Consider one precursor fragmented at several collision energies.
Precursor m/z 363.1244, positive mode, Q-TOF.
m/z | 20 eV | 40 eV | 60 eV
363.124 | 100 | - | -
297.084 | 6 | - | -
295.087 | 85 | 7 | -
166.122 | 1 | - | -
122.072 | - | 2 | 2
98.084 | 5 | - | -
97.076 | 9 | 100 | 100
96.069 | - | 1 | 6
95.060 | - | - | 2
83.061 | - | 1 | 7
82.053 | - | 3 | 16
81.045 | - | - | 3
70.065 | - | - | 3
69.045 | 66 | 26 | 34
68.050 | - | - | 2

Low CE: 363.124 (C15H19N6O3S+) most intense. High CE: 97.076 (C5H9N2+) most intense.
Adduct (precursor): [M+H]+. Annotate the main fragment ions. 295.087 C12H15N4O3S+; 97.076 C5H9N2+; 82.053 C4H6N2+; 69.045 C3H5N2+. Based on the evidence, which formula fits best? C15H18N6O3S. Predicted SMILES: Cc1noc2ncc(S(=O)(=O)N3CCN(C)C(c4ncc[nH]4)C3)cc12.
